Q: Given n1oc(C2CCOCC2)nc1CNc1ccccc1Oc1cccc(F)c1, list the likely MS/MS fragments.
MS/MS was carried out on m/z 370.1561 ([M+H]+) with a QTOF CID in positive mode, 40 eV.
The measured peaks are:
mz = 109.045 120.045 130.053 146.072 147.079 198.072 199.063 216.082
I = 294 155 143 279 260 159 97 1000
assignment = [C7H6F+] [C7H6NO+] - [C8H8N3+] - [C13H9FN+] - [C13H11FNO+]
